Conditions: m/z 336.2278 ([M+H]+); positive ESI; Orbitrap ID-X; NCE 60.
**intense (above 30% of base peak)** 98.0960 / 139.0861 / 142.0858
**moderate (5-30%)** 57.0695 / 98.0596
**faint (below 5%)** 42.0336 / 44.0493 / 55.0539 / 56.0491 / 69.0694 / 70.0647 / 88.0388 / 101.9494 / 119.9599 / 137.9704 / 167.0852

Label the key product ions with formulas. 142.0858 C7H12NO2+, 139.0861 C7H11N2O+, 98.0960 C6H12N+, 98.0596 C5H8NO+, 57.0695 C4H9+. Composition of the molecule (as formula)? C18H29N3O3. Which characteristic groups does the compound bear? carbamate, piperidine, pyrimidine. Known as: tert-butyl 4-{[(2,5,6-trimethylpyrimidin-4-yl)oxy]methyl}piperidine-1-carboxylate. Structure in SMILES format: Cc1nc(C)c(C)c(OCC2CCN(C(=O)OC(C)(C)C)CC2)n1.
